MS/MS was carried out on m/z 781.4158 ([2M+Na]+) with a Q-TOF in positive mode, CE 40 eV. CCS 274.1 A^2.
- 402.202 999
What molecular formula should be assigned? C20H25N7O. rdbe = 12.
